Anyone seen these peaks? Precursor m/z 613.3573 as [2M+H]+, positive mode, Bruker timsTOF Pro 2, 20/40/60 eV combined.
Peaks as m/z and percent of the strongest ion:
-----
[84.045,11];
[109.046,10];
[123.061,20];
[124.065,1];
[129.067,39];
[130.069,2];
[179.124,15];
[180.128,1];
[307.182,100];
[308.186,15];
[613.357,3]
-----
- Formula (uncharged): C17H23FN2O2
- Top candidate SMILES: CC(C)(C)CC(NC(=O)C1CCC(=O)N1)c1ccc(F)cc1
